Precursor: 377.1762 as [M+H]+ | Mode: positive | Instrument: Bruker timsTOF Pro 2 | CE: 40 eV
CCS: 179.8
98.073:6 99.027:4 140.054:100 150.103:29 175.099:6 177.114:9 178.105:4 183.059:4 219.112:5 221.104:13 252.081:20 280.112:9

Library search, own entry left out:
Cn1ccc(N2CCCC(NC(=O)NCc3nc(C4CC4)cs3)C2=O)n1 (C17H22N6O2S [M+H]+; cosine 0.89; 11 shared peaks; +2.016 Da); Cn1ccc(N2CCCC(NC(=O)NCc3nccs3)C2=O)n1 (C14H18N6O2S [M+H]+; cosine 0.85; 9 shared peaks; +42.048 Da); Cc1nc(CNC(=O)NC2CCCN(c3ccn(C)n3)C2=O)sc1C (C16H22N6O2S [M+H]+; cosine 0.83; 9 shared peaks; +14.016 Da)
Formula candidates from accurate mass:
C12H27F3N6S2 (-0.4 ppm), C17H24N6O2S (+2.1 ppm), C24H25ClN2 (-4.5 ppm), C15H27F3O7 (-5.2 ppm); 91 CHNOPSFCl formulas within 10 ppm
State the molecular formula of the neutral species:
C17H24N6O2S
Assign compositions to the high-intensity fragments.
280.112 C13H18N3O2S+; 252.081 C11H14N3O2S+; 221.104 C10H13N4O2+; 177.114 C9H13N4+; 175.099 C9H11N4+; 150.103 C8H12N3+; 140.054 C7H10NS+; 98.073 C4H8N3+
Structure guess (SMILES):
CC(C)c1csc(CNC(=O)NC2CCCN(c3ccn(C)n3)C2=O)n1
